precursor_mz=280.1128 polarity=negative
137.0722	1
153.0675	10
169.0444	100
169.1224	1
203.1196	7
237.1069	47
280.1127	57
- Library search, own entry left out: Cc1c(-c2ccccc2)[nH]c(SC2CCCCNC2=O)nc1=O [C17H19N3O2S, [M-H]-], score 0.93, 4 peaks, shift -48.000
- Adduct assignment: [M-H]-
- Neutral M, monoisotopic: 281.1198
- Which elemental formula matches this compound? C13H19N3O2S
- What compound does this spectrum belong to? 3-[(4-hydroxy-6-propylpyrimidin-2-yl)sulfanyl]azepan-2-one
- What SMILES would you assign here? CCCc1cc(O)nc(SC2CCCCNC2=O)n1
- Which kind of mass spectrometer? Bruker timsTOF Pro 2
- Collision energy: 20 eV
- CCS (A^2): 172.5
